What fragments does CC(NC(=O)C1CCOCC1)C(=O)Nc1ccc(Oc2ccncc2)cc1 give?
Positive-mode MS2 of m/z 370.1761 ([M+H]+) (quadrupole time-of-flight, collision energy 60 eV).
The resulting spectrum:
**s (30-100%)** 213.0926
**m (5-30%)** 79.0428, 96.0457, 171.0688, 186.0798, 187.0876, 214.1063, 241.0977
Ion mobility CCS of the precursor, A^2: 204.5
